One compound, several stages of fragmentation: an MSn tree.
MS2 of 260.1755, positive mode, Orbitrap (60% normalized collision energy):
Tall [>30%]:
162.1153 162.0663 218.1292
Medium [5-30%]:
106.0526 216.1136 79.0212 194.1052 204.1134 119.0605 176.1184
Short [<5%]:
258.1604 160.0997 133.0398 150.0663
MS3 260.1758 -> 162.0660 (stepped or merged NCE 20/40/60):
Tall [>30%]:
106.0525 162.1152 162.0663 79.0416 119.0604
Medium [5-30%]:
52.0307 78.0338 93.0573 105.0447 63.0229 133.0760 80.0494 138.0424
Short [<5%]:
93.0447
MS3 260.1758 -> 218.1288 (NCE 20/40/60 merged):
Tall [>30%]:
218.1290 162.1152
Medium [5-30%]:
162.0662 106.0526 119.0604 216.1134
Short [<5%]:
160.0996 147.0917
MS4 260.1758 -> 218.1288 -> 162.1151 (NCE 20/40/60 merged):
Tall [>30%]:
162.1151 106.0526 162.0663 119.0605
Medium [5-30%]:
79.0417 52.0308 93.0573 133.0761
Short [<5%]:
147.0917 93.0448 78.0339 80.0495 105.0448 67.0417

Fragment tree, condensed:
C15H22N3O+ -(C7H14)-> C8H8N3O+
C15H22N3O+ -(C3H6)-> C12H16N3O+ -(C2H2NO)-> C10H14N2+
1. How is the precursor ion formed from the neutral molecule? [M+H]+
2. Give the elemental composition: C15H21N3O
3. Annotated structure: CC1CN(C(=O)c2ccnc(N3CCC(C)C3)c2)C1
